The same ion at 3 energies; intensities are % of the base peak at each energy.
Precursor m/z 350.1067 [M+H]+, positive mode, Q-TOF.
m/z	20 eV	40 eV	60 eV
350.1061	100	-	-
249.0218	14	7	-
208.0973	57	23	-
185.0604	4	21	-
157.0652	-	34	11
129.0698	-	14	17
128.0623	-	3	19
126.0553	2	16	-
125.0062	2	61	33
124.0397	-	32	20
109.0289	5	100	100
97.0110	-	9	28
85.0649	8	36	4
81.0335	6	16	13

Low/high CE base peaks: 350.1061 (C17H20NO5S+) / 109.0289 (C6H5O2+).
fragments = 249.0218 C12H9O4S+, 208.0973 C11H14NO3+, 126.0553 C6H8NO2+, 125.0062 C6H5OS+, 124.0397 C6H6NO2+, 109.0289 C6H5O2+, 97.0110 C5H5S+, 85.0649 C5H9O+
formula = C17H19NO5S
smiles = O=C(NCC1CCCO1)c1occc1CS(=O)(=O)c1ccccc1
